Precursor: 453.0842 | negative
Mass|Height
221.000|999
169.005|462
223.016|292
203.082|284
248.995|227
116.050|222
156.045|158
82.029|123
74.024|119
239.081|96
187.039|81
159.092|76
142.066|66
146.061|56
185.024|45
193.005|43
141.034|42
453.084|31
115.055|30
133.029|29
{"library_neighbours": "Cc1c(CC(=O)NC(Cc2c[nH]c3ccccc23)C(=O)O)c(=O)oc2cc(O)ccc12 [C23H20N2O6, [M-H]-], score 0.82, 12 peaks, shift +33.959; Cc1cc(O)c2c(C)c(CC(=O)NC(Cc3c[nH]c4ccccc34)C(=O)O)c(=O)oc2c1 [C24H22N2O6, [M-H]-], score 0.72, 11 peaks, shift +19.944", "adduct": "[M-H]-", "candidate_formulas": "C14H20F5N2O7P (-3.0 ppm), C23H19ClN2O6 (-3.7 ppm), C15H19ClF3N6O3P (+3.9 ppm), C15H24F5N2O2PS2 (-4.9 ppm); 187 CHNOPSFCl formulas within 5 ppm", "formula": "C23H19ClN2O6", "fragments": "248.995 C12H6ClO4-; 221.000 C11H6ClO3-; 203.082 C11H11N2O2-; 187.039 C11H7O3-; 169.005 C8H6ClO2-; 116.050 C8H6N-; 82.029 C4H4NO-; 74.024 C2H4NO2-", "class": "Organic acids and derivatives / Carboxylic acids and derivatives", "smiles": "OC(=O)C(Cc1c[nH]c2ccccc12)NC(=O)Cc1c(C)c2cc(Cl)c(O)cc2oc1=O", "instrument": "Orbitrap ID-X, MSn scans merged into one pseudo-MS2", "collision_energy": "merged NCE 20/30/40/60"}
